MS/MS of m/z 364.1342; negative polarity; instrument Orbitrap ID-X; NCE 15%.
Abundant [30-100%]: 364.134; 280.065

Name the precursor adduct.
[M+Cl]-
What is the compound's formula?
C17H20FN5O
Substructure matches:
urea; benzene ring; aryl fluoride
Inferred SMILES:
O=C(NCC1(Cc2ccc(F)cc2)CC1)N1CCn2ncnc2C1
